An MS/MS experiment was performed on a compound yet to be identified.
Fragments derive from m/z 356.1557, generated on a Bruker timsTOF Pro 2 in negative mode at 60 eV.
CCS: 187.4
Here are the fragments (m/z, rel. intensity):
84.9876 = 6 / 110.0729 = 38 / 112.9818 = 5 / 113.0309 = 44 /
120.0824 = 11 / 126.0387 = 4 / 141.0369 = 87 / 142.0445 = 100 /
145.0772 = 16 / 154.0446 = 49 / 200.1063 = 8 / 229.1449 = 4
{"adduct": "[M-H]-", "formula": "C18H23N5OS", "smiles": "CCCc1nnc(SCC(=O)N(CCC#N)c2cc(C)cc(C)c2)[nH]1"}
